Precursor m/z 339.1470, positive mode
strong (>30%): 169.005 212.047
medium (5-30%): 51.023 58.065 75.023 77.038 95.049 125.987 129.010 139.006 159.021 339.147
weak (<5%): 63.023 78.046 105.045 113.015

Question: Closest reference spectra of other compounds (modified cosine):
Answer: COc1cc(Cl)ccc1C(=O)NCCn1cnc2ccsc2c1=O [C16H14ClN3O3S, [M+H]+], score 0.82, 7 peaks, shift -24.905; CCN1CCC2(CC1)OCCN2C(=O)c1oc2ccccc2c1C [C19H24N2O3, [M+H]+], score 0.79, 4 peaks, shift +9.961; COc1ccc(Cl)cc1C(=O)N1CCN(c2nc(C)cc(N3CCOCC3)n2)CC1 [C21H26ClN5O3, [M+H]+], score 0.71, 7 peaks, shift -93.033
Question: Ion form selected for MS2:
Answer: [M+H]+
Question: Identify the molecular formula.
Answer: C17H23ClN2O3
Question: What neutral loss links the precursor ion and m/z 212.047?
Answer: C7H13NO
Question: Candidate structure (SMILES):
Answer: CCN1CCC2(CC1)OCCN2C(=O)c1ccc(OC)c(Cl)c1
Question: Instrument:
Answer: Orbitrap ID-X, MSn scans merged into one pseudo-MS2
Question: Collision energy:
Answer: NCE 20/30/40/60 merged
